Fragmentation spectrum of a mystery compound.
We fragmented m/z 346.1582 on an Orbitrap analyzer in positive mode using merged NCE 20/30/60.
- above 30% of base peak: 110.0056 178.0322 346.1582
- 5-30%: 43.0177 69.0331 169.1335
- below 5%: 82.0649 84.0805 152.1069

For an [M+H]+ ion, the uncharged species has mass 346.1582 - 1.0073 = 345.1509 Da.
27 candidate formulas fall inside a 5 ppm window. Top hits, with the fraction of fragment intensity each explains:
C10H19N9O5 0.0 ppm, 70%
C18H23N3O2S -0.5 ppm, 100%
C13H24ClN7S +2.0 ppm, 80%
C15H24FN3O3S -3.8 ppm, 100%
C11H20FN9OS +4.0 ppm, 100%
Candidate C18H23N3O2S preferred (-0.5 ppm, RDBE 9); candidates such as C15H24FN3O3S achieve the same coverage only with more heteroatom kinds.
Major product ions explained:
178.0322 C9H8NOS+, loss of C9H16N2O
169.1335 C9H17N2O+, loss of C9H7NOS
84.0805 C5H10N+, loss of C13H14N2O2S; tetrahydropyridinium (piperidine type)
69.0331 C4H5O+, loss of C14H19N3OS
43.0177 C2H3O+, loss of C16H21N3OS
For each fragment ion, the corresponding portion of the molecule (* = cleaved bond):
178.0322 *Cc1nc(-c2ccsc2)oc1C
169.1335 *N1CCC(N2CCCC2=O)CC1
84.0805 *C1CCN(*)CC1
69.0331 *CCCC(*)=O
Structure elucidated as C1CN(Cc2nc(-c3ccsc3)oc2C)CCC1N1CCCC1=O; its formula is C18H23N3O2S.
